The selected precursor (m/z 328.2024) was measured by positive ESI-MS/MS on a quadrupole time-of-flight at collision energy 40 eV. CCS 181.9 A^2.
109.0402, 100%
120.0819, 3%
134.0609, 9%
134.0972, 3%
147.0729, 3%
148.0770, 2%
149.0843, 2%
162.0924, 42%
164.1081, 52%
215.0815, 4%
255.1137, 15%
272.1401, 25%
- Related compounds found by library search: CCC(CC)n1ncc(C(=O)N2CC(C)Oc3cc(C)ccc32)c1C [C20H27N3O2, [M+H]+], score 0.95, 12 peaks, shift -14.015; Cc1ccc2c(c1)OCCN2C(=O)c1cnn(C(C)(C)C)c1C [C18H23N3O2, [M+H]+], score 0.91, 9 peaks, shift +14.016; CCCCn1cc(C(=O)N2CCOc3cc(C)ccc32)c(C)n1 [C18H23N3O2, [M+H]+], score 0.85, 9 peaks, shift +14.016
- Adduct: [M+H]+
- Candidate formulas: C19H25N3O2 (+1.4 ppm), C16H26FN3O3 (-2.1 ppm), C18H30ClNO2 (-4.2 ppm); 27 CHNOPSFCl formulas within 10 ppm
- Composition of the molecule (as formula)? C19H25N3O2
- Putative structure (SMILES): Cc1ccc2c(c1)OC(C)CN2C(=O)c1cn(C(C)(C)C)nc1C
